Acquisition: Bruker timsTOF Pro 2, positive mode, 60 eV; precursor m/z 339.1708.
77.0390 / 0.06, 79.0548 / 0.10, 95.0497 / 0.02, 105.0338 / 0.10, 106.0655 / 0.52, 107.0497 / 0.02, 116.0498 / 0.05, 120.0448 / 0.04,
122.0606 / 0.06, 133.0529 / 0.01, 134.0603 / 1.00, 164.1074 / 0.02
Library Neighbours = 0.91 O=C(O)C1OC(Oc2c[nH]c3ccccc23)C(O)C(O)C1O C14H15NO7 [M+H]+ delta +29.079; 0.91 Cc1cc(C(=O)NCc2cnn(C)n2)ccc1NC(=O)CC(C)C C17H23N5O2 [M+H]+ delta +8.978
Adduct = [M+H]+
Candidate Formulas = C13H22N8OS (-0.6 ppm), C11H24FN6O3P (+1.1 ppm), C20H22N2O3 (+1.4 ppm), C17H26ClF3O (+3.2 ppm), C15H28F2N2S2 (-7.9 ppm); 45 CHNOPSFCl formulas within 10 ppm
Formula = C20H22N2O3
Fragments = 134.0603 C8H8NO+, 106.0655 C7H8N+, 79.0548 C6H7+
Groups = amide; benzene ring
Smiles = CCC1CN(C(=O)Cc2ccccc2NC(C)=O)c2ccccc2O1
